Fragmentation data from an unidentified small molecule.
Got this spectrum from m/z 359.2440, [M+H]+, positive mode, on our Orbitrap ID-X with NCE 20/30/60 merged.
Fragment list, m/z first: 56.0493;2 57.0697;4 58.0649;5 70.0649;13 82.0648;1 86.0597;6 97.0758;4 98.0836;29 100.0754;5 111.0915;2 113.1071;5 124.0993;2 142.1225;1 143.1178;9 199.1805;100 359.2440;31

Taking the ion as [M+H]+, the neutral mass is 359.2440 - 1.0073 = 358.2367 Da.
Even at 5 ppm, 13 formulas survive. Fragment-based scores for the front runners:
C20H30N4O2 -0.4 ppm, 100%
C11H32FN8O2P -0.7 ppm, 96%
C15H30F4N4O +3.2 ppm, 95%
C17H31FN4O3 -3.6 ppm, 100%
C13H27FN10O +3.9 ppm, 100%
Candidate C20H30N4O2 preferred (-0.4 ppm, RDBE 8); candidates such as C17H31FN4O3 achieve the same coverage only with more heteroatom kinds.
Fragment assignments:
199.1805 C11H23N2O+, loss of C9H8N2O
143.1178 C7H15N2O+, loss of C13H16N2O
113.1071 C6H13N2+, loss of C14H18N2O2
100.0754 C5H10NO+, loss of C15H21N3O
98.0836 C5H10N2+, loss of C15H21N2O2
97.0758 C5H9N2+, loss of C15H22N2O2
86.0597 C4H8NO+, loss of C16H23N3O
70.0649 C4H8N+, loss of C16H23N3O2
58.0649 C3H8N+, loss of C17H23N3O2
Final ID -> Cc1ccc(-c2noc(CN3CCN(CC(O)C(C)(C)C)CC3)n2)cc1 | C20H30N4O2
Some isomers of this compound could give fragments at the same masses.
